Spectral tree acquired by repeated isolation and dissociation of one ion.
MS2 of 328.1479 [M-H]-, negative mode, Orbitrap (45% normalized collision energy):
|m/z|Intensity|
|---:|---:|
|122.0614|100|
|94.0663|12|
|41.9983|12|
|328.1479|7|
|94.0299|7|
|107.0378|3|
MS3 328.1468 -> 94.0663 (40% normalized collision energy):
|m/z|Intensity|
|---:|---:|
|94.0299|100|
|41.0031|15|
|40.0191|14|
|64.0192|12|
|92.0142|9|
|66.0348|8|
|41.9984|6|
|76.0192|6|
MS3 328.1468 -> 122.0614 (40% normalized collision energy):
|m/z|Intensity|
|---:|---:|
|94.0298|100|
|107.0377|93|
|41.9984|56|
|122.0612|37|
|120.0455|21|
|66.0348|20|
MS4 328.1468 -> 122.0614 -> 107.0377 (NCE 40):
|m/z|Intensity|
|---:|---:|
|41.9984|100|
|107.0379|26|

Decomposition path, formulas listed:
C18H19FN3O2- -(C12H11FN2O2)-> C6H8N-
C18H19FN3O2- -(C11H11FN2O)-> C7H8NO- -(CH3)-> C6H5NO-
Formula	C18H20FN3O2
Smiles	CCc1cc(C(=O)NC2CCN(c3ccccc3F)C2)cc(=O)[nH]1
Name	6-ethyl-N-[1-(2-fluorophenyl)pyrrolidin-3-yl]-2-oxo-1,2-dihydropyridine-4-carboxamide
